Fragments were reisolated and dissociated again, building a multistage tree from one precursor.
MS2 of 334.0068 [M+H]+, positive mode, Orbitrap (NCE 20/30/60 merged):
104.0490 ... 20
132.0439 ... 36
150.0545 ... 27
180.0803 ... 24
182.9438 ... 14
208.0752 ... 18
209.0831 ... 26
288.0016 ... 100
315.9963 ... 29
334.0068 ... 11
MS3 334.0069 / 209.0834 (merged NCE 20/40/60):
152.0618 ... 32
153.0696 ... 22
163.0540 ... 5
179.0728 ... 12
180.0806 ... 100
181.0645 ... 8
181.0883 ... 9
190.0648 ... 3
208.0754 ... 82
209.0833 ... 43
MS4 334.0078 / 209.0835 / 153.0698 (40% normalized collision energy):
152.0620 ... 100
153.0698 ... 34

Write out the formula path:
C15H13BrNO3+, minus CH2BrO2 gives C14H11NO+
1. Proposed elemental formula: C15H12BrNO3
2. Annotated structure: Nc1c(CC(=O)O)cccc1C(=O)c1ccc(Br)cc1
3. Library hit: Bromfenac
